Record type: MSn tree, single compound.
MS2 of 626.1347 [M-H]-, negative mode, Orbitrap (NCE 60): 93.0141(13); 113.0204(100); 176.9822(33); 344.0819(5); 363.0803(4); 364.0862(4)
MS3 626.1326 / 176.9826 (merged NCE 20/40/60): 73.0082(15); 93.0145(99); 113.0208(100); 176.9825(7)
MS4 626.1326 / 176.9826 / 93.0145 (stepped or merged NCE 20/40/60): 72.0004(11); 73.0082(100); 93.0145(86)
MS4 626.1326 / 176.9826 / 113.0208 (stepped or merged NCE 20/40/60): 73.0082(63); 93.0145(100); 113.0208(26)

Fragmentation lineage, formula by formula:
C29H26F2N5O5S2-, minus C23H23N5O3S gives C6H3F2O2S-, minus FHO2S gives C6H2F-
C29H26F2N5O5S2-, minus C23H23N5O3S gives C6H3F2O2S-, minus O2S gives C6H3F2-
Formula	C29H27F2N5O5S2
Smiles	COc1ncc(-c2ccc3nccc(C#CCN4CCN(S(C)(=O)=O)CC4)c3c2)cc1NS(=O)(=O)c1ccc(F)cc1F
